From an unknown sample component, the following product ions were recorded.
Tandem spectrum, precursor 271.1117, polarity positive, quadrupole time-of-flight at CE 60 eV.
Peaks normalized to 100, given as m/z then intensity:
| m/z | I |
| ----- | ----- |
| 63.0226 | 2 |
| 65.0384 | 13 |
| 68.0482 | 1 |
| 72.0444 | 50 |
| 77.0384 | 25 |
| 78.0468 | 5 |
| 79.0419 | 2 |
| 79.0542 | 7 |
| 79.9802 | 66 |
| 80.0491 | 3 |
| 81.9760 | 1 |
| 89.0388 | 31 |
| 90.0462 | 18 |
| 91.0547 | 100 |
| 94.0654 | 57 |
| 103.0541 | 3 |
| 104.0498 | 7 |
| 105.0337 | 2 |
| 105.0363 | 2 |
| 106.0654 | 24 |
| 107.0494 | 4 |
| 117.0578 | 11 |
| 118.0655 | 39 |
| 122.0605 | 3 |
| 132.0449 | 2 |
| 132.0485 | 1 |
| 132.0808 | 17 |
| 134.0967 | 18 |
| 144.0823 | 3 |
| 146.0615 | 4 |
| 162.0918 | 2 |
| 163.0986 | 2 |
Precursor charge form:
[M+H]+
What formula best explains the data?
C12H18N2O3S
Can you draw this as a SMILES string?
CCNS(=O)(=O)c1ccc(CC(=O)N(C)C)cc1
